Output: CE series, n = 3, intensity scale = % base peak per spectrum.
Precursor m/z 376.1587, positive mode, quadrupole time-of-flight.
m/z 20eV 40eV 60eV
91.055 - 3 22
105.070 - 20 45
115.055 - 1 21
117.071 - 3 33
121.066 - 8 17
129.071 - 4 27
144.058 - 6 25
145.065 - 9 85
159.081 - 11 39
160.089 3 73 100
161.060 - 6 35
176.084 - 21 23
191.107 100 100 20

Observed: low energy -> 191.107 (C12H15O2+) base peak; high energy -> 160.089 (C11H12O+) base peak.
Question: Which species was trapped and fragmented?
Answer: [M+H]+
Question: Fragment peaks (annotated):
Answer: 191.107 C12H15O2+, 176.084 C11H12O2+, 161.060 C10H9O2+, 160.089 C11H12O+, 159.081 C11H11O+, 145.065 C10H9O+, 144.058 C10H8O+, 129.071 C10H9+
Question: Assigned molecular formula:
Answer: C20H25NO4S
Question: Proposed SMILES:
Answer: COc1ccc(C2CCCN2S(=O)(=O)c2ccc(C)cc2C)cc1OC
